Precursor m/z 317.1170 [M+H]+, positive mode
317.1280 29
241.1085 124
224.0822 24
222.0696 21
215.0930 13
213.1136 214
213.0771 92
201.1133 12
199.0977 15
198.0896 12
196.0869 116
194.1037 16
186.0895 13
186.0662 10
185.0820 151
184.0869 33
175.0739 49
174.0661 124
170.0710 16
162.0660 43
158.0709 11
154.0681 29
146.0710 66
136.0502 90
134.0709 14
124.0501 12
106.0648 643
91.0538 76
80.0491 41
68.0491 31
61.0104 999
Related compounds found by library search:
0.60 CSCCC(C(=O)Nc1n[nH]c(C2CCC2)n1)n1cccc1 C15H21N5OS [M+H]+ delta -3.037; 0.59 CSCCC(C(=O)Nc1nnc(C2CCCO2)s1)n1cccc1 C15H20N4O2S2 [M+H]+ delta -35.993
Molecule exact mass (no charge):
316.1106
Predicted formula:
C14H16N6OS
Formula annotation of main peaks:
106.0648 C7H8N+; 91.0538 C7H7+; 80.0491 C5H6N+; 68.0491 C4H6N+; 61.0104 C2H5S+
Compound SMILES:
CSCCC(C(=O)Nc1ccn2nnnc2c1)n1cccc1
MS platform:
Orbitrap ID-X
CE:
30% (normalized)
